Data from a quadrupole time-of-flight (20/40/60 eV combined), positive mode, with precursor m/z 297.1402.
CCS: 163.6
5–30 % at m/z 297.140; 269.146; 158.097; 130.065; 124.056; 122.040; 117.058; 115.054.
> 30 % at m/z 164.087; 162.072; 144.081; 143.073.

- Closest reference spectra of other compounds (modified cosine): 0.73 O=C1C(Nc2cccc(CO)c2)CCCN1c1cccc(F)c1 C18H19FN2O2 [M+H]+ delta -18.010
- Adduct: [M+H-H2O]+
- Uncharged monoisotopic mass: 314.1431
- So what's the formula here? C18H19FN2O2
- Fragment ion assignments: 164.087 C10H11FN+; 162.072 C10H9FN+; 158.097 C11H12N+; 144.081 C10H10N+; 143.073 C10H9N+
- Translate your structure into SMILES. O=C1C(Nc2cccc(CO)c2)CCCN1c1ccccc1F
